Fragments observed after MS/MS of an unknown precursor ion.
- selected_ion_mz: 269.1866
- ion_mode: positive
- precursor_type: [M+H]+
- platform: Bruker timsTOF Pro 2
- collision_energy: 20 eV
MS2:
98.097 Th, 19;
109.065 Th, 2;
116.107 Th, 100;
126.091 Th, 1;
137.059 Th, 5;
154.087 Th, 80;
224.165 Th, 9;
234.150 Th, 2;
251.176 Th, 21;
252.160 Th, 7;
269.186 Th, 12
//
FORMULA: C14H24N2O3
SMILES: CC1CCN(C(=O)CCC2(C)CCC(=O)N2)CC1O
